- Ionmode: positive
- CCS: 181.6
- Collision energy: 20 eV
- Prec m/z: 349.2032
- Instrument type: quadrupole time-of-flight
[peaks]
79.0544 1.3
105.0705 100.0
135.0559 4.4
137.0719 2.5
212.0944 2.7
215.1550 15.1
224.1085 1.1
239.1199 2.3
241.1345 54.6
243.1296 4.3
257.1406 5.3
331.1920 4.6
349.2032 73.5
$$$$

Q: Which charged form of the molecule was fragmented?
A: [M+H]+
Q: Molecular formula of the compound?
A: C21H24N4O
Q: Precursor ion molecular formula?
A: C21H25N4O+
Q: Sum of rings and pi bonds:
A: 12
Q: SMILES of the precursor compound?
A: c1c(C)nn(CC)c1C(=O)N(Cc1ccccn1)Cc1ccccc1C
Q: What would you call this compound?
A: 1-ethyl-3-methyl-N-[(2-methylphenyl)methyl]-N-[(pyridin-2-yl)methyl]-1H-pyrazole-5-carboxamide
